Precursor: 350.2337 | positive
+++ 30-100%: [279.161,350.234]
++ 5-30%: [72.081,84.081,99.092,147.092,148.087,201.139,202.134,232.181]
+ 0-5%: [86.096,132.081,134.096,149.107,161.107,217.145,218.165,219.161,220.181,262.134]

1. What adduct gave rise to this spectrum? [M+H]+
2. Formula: C21H27N5
3. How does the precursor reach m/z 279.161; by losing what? C4H9N
4. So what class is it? Aminoquinolines and derivatives
5. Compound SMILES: NCCCCN(Cc1nc2ccccc2[nH]1)C1CCCc2cccnc21
6. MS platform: Orbitrap ID-X
7. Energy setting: NCE 20%
